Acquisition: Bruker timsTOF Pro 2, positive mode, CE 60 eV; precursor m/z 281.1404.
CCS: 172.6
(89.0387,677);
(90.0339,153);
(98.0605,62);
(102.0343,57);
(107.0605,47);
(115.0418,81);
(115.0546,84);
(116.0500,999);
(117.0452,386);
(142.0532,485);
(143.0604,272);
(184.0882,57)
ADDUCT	[M+H]+
CANDIDATE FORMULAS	C16H16N4O (+2.5 ppm), C15H20O5 (+7.3 ppm), C12H22ClFN2O2 (-8.1 ppm); 20 CHNOPSFCl formulas within 10 ppm
FORMULA	C16H16N4O
GROUPS	benzene ring; pyrazole; pyrimidine
SMILES	CCc1cc(Oc2ccc(-n3cccn3)cc2)nc(C)n1
